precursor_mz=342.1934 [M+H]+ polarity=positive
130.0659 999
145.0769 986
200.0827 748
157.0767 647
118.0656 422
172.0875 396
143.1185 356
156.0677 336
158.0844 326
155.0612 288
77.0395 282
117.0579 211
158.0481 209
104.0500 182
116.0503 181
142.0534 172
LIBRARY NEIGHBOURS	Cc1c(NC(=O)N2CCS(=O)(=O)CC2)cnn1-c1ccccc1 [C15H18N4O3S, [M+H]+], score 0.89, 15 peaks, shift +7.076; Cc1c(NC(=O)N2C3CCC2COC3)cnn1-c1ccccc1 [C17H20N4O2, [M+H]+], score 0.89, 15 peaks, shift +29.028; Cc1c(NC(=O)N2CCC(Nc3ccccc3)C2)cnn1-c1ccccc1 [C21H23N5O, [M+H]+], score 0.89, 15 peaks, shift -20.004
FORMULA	C18H23N5O2
FRAGMENTS	200.0827 C11H10N3O+; 172.0875 C10H10N3+; 157.0767 C10H9N2+; 145.0769 C9H9N2+; 143.1185 C7H15N2O+
RDBE	10
SMILES	Cc1c(NC(=O)N2CCN3CCOCC3C2)cnn1-c1ccccc1
INSTRUMENT	Bruker timsTOF Pro 2
COLLISION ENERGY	60 eV
CCS	190.7
